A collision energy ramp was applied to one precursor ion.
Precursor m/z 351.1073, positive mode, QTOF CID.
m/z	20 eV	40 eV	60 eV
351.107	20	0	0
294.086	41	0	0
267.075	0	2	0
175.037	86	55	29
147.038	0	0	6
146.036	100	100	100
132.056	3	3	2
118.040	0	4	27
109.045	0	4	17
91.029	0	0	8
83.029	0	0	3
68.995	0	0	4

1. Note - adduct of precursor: [M+H]+
2. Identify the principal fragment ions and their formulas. 175.037 C8H6F3O+; 118.040 C6H4N3+
3. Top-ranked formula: C16H13F3N4O2
4. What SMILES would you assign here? CN(Cc1ccc(OC(F)(F)F)cc1)C(=O)c1cnn2cccnc12
